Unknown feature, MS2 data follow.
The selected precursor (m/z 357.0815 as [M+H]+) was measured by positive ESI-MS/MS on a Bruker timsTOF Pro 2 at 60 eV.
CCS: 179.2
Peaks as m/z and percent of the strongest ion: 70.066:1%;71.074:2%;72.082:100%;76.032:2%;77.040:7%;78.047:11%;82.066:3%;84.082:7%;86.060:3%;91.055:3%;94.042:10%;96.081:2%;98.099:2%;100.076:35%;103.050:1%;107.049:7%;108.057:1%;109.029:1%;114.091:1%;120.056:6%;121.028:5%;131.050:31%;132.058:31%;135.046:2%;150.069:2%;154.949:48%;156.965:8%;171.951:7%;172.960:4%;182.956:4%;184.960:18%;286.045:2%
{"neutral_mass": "356.0736", "diagnostic_ions": "77.040 = phenyl", "formula": "C15H21BrN2O3", "rdbe": "6", "groups": "lactam, alcohol, tertiary amine, benzene ring, aryl bromide", "smiles": "CC1C(=O)NCCCN1CC(O)COc1cccc(Br)c1"}
